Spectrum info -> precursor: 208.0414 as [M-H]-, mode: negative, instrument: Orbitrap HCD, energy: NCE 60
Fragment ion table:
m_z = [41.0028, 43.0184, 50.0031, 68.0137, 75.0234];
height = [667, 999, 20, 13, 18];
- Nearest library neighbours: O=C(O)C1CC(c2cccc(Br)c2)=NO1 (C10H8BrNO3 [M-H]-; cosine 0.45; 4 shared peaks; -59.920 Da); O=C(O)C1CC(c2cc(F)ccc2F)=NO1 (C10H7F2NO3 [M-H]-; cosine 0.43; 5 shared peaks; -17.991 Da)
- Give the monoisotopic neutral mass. 209.0488
- What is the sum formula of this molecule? C10H8FNO3
- Annotate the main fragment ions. 43.0184 C2H3O-; 41.0028 C2HO-
- Total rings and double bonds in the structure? 7
- Please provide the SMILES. O=C(O)C1CC(c2cccc(F)c2)=NO1
